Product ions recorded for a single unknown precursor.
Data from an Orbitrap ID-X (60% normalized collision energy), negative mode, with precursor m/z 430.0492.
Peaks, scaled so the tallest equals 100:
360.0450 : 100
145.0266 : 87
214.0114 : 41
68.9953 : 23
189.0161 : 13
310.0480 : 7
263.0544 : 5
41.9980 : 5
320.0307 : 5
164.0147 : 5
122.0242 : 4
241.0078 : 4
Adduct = [M-H]-
Formula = C17H10F9NO2
Smiles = O=C(Nc1ccc(C(O)(C(F)(F)F)C(F)(F)F)cc1)c1ccc(C(F)(F)F)cc1
